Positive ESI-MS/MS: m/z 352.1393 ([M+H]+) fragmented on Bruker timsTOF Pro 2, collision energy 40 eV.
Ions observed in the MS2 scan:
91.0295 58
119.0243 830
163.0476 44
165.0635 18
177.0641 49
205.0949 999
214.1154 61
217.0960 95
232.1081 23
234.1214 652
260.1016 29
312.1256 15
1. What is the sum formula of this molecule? C16H16F3N5O
2. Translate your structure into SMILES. Cn1cc(C(F)(F)F)nc1C1CCCN(C(=O)c2c[nH]c(C#N)c2)C1
